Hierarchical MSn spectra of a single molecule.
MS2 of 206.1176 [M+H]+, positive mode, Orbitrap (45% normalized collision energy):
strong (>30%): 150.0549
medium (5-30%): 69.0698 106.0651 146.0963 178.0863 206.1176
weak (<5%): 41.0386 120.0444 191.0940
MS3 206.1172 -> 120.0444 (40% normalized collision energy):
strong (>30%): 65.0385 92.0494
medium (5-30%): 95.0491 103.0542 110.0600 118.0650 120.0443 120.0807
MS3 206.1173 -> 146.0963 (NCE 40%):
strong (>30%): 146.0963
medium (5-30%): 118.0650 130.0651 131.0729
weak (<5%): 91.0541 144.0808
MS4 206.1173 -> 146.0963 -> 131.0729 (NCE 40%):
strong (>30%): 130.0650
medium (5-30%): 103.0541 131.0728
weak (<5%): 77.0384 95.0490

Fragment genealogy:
C12H16NO2+ -(C5H10O)-> C7H6NO+
C12H16NO2+ -(C2H4O2)-> C10H12N+ -(CH3)-> C9H9N+
Question: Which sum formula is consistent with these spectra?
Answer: C12H15NO2
Question: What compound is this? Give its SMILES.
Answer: N1(c2ccc(C(=O)O)cc2)CCCCC1
